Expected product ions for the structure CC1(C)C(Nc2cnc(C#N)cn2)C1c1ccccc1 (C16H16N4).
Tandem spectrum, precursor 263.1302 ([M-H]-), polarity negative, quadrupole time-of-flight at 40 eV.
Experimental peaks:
119.037 | 100 / 117.021 | 76 / 104.026 | 27 / 247.100 | 25 / 92.026 | 24 / 194.072 | 18 / 77.015 | 15 / 157.052 | 11 / 232.077 | 7 / 219.068 | 6 / 118.041 | 6 / 192.057 | 4
Collision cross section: 166.9
